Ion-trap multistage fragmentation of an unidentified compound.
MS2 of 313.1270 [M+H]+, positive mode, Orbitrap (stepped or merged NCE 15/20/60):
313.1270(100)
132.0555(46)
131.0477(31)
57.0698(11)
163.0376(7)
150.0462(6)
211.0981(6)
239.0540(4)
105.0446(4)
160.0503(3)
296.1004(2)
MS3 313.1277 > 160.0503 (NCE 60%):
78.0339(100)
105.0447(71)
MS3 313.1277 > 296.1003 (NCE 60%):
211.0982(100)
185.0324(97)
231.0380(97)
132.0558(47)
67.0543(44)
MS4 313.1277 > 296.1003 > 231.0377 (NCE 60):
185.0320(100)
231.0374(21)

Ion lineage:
C14H16F3N4O+ -(C6H10F3N)-> C8H6N3O+
C14H16F3N4O+ -(H3N)-> C14H13F3N3O+
Q: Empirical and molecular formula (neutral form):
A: C14H15F3N4O
Q: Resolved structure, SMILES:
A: FC(F)(F)C(NC(=O)c1ccnc2nccnc12)C(C)(C)C
